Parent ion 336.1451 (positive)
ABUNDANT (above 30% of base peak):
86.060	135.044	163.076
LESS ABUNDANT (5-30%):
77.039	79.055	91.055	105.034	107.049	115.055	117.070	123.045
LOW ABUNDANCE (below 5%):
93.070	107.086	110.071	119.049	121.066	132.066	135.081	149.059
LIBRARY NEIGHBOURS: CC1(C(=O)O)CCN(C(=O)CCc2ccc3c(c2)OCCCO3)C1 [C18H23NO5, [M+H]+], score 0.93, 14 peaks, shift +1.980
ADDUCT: [M+H]+
CANDIDATE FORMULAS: C12H24F3NO4S (0.0 ppm), C17H21NO6 (+2.8 ppm), C12H21F4NO5 (+6.7 ppm); 45 CHNOPSFCl formulas within 10 ppm
FORMULA: C17H21NO6
DIAGNOSTIC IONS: 107.049 = hydroxybenzyl; 91.055 = benzyl/tropylium; 77.039 = phenyl
SMILES: O=C(O)C1COCCN1C(=O)CCc1ccc2c(c1)OCCCO2
INSTRUMENT: Bruker timsTOF Pro 2
COLLISION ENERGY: 60 eV
CCS: 179.7
